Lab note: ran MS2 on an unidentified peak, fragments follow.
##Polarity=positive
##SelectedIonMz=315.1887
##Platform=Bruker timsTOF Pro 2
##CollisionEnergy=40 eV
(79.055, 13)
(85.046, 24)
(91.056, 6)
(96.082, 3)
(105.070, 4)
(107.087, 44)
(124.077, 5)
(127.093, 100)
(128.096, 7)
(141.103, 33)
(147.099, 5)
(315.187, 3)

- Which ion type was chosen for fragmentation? [M+H]+
- Interpreted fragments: 147.099 C8H13F2+; 141.103 C7H13N2O+; 127.093 C8H12F+; 105.070 C8H9+; 96.082 C6H10N+; 85.046 C5H6F+
- Propose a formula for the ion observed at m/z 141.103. C7H13N2O+
- What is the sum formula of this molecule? C16H24F2N2O2
- Anyone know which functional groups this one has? amide, lactam, piperidine
- Give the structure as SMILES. CCC1(C(=O)N2CCCC3C(=O)NCC32)CCC(F)(F)CC1
- Substance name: (4aR,7aS)-1-(1-ethyl-4,4-difluorocyclohexanecarbonyl)-octahydro-1H-pyrrolo[3,4-b]pyridin-5-one
